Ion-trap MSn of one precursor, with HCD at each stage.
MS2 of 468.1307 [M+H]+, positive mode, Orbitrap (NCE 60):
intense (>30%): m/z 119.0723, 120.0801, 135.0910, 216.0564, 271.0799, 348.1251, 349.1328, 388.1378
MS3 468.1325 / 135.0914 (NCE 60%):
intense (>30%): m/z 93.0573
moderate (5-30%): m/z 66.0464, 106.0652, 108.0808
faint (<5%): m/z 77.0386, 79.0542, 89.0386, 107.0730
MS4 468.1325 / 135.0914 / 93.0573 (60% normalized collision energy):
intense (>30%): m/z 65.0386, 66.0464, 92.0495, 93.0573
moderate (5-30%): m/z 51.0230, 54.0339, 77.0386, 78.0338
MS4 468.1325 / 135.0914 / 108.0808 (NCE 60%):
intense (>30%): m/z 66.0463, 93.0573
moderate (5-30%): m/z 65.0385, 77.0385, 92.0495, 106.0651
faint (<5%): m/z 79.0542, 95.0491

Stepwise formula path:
C20H21F3N5O3S+, minus C12H10F3N3O3S gives C8H11N2+, minus C2H4N gives C6H7N+
C20H21F3N5O3S+, minus C12H10F3N3O3S gives C8H11N2+, minus CHN gives C7H10N+
1. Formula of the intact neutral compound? C20H20F3N5O3S
2. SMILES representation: CN(c1cccc(CNc2nc(Nc3ccc(O)cc3)ncc2C(F)(F)F)c1)S(C)(=O)=O
